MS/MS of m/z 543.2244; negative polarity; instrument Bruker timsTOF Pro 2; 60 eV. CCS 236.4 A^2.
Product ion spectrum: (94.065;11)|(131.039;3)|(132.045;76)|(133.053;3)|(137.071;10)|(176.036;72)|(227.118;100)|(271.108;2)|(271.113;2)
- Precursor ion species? [2M-H]-
- What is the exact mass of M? 272.1161
- Parent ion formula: C30H31N4O6-
- Fragment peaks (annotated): 227.118 C14H15N2O-, 176.036 C9H6NO3-, 137.071 C7H9N2O-, 132.045 C8H6NO-, 94.065 C6H8N-
- What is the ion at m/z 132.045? C8H6NO-
- Which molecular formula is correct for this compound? C15H16N2O3
- Index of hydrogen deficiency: 9
- What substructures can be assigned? carboxylic acid; amide; nitrile; benzene ring
- Identify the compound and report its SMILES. Cc1ccc(NC(=O)C2(C#N)CCCC2)cc1C(=O)O
